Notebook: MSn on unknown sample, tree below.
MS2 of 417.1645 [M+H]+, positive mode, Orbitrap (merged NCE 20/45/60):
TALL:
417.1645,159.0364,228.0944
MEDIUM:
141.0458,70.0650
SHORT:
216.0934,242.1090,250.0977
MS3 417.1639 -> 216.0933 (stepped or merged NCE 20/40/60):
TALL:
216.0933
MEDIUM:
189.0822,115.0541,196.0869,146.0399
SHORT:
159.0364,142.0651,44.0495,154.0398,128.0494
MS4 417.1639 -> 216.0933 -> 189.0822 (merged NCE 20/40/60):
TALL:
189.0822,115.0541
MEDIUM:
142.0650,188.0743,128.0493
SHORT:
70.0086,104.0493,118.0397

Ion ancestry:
C20H20F3N6O+ -(C8H9F2N3O)-> C12H11FN3+ -(CHN)-> C11H10FN2+
Q: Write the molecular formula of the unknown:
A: C20H19F3N6O
Q: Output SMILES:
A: Cn1cc(C(=O)N2CCN(c3ncnc(-c4ccccc4)c3F)CC2)c(C(F)F)n1
